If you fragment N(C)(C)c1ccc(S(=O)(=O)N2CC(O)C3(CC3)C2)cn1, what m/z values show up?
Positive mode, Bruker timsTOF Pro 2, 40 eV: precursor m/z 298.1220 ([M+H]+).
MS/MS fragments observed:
peakList <- data.frame(productMz = c(79.042, 80.050, 82.066, 94.066, 107.061, 108.069, 110.061, 111.092, 112.076, 121.077, 122.085, 137.072, 139.087, 187.054, 214.065, 298.123),
  ab = c(3, 6, 3, 13, 9, 19, 5, 6, 6, 25, 100, 12, 68, 11, 15, 4),
  label = c("C5H5N+", "C5H6N+", "C5H8N+", "C6H8N+", "C6H7N2+", "C6H8N2+", "C6H8NO+", NA, "C6H10NO+", "C7H9N2+", "C7H10N2+", NA, NA, "C7H11N2O2S+", "C8H12N3O2S+", "C13H20N3O3S+"))
